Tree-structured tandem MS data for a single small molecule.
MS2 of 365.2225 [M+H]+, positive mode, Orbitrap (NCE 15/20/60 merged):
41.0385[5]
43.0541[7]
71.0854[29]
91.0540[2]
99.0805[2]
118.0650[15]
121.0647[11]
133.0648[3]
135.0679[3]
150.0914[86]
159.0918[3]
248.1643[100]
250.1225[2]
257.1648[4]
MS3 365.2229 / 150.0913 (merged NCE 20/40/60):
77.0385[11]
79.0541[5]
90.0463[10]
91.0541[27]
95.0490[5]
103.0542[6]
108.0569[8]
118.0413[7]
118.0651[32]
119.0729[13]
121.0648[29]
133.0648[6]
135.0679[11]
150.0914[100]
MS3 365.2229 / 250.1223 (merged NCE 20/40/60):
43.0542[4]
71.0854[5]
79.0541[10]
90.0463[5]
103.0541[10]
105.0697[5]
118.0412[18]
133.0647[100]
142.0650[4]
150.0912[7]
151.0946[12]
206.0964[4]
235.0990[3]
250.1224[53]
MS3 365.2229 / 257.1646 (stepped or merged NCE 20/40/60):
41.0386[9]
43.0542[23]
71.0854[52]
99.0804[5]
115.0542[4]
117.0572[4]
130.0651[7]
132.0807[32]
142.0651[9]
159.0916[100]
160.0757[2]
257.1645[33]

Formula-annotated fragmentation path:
C23H29N2O2+, minus C14H17NO gives C9H12NO+
C23H29N2O2+, minus C6H13NO gives C17H16NO+
C23H29N2O2+, minus C7H8O gives C16H21N2O+
Question: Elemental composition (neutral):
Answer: C23H28N2O2
Question: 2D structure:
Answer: CCC(CC)C(=O)NCC(c1ccc(OC)cc1)c1c[nH]c2ccccc12
